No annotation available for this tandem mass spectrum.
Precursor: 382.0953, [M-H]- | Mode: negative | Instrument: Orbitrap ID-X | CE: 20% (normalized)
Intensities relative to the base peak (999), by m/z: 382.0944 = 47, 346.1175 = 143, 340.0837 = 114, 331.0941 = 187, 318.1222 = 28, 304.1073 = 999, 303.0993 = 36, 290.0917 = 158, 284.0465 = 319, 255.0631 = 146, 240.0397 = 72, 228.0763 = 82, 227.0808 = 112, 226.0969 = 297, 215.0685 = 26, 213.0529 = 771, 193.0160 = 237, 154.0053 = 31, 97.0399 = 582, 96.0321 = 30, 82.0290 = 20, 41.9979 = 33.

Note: [M-H]- assumed; M = 382.0953 + 1.0073 = 383.1026 Da.
At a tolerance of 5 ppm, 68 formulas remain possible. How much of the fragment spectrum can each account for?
C13H15ClFN9O2 +1.2 ppm, 92%
C10H16ClF2N9O3 -1.8 ppm, 100%
C19H18N3O4P -2.4 ppm, 97%
C20H18ClN3O3 -2.9 ppm, 100%
Rather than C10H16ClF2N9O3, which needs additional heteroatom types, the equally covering C20H18ClN3O3 is selected (-2.9 ppm, RDBE 13).
Breaking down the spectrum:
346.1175 C20H16N3O3-, loss of hydrogen chloride (ClH)
340.0837 C18H15ClN3O2-, loss of C2H2O
331.0941 C19H13N3O3-, loss of CH4Cl
304.1073 C18H14N3O2-, loss of C2H3ClO
255.0631 C13H9N3O3-, loss of C7H8Cl
193.0160 C9H6ClN2O-, loss of C11H11NO2
97.0399 C4H5N2O-, loss of C16H12ClNO2
Each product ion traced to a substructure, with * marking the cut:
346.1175 *c1ccccc1C(=O)NC(Cc1ccccc1)C(=O)Nc1cc(C)on1
331.0941 *c1cc(NC(=O)C(Cc2ccccc2)NC(=O)c2ccccc2*)no1
97.0399 *Nc1cc(C)on1
Verdict: Cc1cc(NC(=O)C(Cc2ccccc2)NC(=O)c2ccccc2Cl)no1 (formula C20H18ClN3O3).
